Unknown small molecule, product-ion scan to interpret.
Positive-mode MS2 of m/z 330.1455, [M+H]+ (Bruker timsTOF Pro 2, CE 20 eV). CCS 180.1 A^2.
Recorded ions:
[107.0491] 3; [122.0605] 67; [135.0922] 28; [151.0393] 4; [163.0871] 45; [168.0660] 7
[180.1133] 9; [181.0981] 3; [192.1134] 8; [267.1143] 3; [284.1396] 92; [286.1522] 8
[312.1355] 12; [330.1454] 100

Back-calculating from [M+H]+, 330.1455 - 1.0073 yields a neutral mass of 329.1382 Da.
Exam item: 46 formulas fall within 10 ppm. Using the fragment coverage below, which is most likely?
C10H19N9O2S -0.1 ppm, 97%
C14H20FN3O5 -1.4 ppm, 97%
C17H19N3O4 +2.0 ppm, 97%
Coverage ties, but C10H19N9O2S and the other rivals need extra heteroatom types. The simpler C17H19N3O4 is right (+2.0 ppm; RDBE 10).
Can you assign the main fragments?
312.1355 C17H18N3O3+, loss of water (H2O)
284.1396 C16H18N3O2+, loss of formic acid (or H2O + CO) (CH2O2)
163.0871 C9H11N2O+, loss of C8H9NO3
135.0922 C8H11N2+, loss of C9H9NO4
122.0605 C7H8NO+, loss of C10H12N2O3
Fragment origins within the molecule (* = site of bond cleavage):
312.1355 *C(=O)C1c2ccoc2CCN1C(=O)Cc1n[nH]c2c1CCCC2
284.1396 *C1c2ccoc2CCN1C(=O)Cc1n[nH]c2c1CCCC2
163.0871 *C(=O)Cc1n[nH]c2c1CCCC2
135.0922 *Cc1n[nH]c2c1CCCC2
Annotation: O=C(O)C1c2ccoc2CCN1C(=O)Cc1n[nH]c2c1CCCC2, C17H19N3O4
